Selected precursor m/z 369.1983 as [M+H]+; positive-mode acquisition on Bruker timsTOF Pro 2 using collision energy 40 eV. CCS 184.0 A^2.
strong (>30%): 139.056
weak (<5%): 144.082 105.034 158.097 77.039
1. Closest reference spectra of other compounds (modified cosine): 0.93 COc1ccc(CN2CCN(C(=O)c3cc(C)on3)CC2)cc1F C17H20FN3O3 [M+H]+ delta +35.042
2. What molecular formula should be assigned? C22H25FN2O2
3. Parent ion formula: C22H26FN2O2+
4. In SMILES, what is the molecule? COc1ccc(CN2CC(CCN3CCCC3=O)c3ccccc32)cc1F
